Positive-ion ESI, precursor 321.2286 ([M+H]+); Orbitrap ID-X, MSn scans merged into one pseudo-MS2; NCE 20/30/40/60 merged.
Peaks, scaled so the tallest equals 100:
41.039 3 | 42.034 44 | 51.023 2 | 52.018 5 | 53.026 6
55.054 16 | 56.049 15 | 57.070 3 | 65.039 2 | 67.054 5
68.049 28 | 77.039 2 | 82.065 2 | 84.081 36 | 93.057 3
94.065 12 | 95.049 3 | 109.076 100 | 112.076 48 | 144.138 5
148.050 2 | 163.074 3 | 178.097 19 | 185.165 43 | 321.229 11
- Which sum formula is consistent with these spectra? C17H28N4O2
- What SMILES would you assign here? n1[nH]c(C)c(CC(=O)N2CCC(C(=O)NCC(C)C)CC2)c1C
